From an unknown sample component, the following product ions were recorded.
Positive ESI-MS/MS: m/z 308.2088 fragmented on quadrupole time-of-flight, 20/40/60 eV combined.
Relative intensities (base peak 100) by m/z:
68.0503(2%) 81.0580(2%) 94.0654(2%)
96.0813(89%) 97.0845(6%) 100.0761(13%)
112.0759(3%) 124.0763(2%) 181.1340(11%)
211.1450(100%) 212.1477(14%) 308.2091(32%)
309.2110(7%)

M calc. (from [M+H]+): 308.2088 - 1.0073 = 307.2015 Da
10 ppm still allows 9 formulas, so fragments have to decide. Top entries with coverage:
C12H26FN5O3 -1.4 ppm, 83%
C15H25N5O2 +2.3 ppm, 89%
C13H30N3O3P -3.1 ppm, 83%
C10H26ClN9 +5.1 ppm, 83%
Formula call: C15H25N5O2 | +2.3 ppm | RDBE 6
Peak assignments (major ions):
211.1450 C11H19N2O2+, loss of C4H7N3
181.1340 C10H17N2O+, loss of C5H9N3O
100.0761 C5H10NO+, loss of C10H16N4O; methylene-morpholinium
96.0813 C6H10N+, loss of C9H16N4O2
It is 2-[3-(3,5-dimethyl-1H-1,2,4-triazol-1-yl)piperidin-1-yl]-1-(morpholin-4-yl)ethan-1-one, C15H25N5O2; SMILES string c1(C)nc(C)n(C2CCCN(CC(=O)N3CCOCC3)C2)n1.
Similar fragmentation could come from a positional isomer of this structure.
